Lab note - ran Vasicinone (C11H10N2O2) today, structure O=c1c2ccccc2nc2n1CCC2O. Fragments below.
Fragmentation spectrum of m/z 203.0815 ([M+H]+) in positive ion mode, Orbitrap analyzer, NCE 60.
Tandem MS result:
strong (>30%): 82.028 130.065 185.071
medium (5-30%): 54.034 95.049 140.049 157.076 158.060 167.060 184.063
weak (<5%): 103.054 105.044 115.054 117.057 128.049 129.044 143.073 146.060 155.060 156.068
